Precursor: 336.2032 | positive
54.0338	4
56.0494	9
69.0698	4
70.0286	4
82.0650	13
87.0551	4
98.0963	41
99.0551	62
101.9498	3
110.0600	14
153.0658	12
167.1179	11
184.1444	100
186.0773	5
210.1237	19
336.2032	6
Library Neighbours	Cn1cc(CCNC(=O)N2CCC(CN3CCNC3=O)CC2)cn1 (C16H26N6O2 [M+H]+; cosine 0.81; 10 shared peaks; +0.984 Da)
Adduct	[M+H]+
Neutral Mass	335.1957
Formula	C16H25N5O3
Smiles	CCc1nc(CNC(=O)N2CCC(CN3CCNC3=O)CC2)co1
Instrument	Orbitrap ID-X, MSn scans merged into one pseudo-MS2
Collision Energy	NCE 20/30/40/60 merged
